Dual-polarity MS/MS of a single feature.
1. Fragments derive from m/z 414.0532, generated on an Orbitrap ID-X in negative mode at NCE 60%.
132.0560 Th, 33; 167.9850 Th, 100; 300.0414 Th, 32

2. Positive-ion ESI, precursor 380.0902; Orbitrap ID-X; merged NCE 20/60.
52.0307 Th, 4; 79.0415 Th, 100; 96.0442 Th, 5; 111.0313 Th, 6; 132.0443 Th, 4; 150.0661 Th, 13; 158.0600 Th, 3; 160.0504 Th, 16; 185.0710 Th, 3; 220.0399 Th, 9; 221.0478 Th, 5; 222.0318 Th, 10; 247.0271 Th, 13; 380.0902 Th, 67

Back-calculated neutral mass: 379.0838 from 414.0532 as [M+Cl]-, 379.0829 from 380.0902 as [M+H]+.
Q: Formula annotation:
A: C19H14ClN5O2
Q: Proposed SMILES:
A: Cc1[nH]nc2ncc(C(=O)Nc3ccc(Oc4ccncc4)c(Cl)c3)cc12
